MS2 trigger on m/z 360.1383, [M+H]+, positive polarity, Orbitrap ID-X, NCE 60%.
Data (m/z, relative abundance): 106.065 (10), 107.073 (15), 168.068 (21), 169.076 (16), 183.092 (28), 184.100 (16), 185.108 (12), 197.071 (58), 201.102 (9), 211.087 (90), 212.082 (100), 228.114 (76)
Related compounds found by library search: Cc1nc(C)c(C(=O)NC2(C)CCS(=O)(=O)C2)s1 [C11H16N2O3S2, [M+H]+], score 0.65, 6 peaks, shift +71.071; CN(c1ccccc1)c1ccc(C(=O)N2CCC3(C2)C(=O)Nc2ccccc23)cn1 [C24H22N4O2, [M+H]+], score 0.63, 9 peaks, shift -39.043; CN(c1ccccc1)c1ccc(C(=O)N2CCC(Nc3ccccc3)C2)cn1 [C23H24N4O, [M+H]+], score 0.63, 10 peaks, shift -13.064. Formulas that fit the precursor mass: C15H22FN3O4S (-1.3 ppm), C9H23FN7O3PS (+1.5 ppm), C18H21N3O3S (+1.8 ppm), C15H28ClF2NS2 (-2.7 ppm), C15H20ClF2N5O (-4.0 ppm); 39 CHNOPSFCl formulas within 5 ppm. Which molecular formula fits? C18H21N3O3S. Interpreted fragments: 228.114 C13H14N3O+, 212.082 C12H10N3O+, 211.087 C13H11N2O+, 197.071 C12H9N2O+, 185.108 C12H13N2+, 183.092 C12H11N2+, 169.076 C11H9N2+, 107.073 C7H9N+. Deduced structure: CN(c1ccccc1)c1ccc(C(=O)NC2CCS(=O)(=O)CC2)cn1.
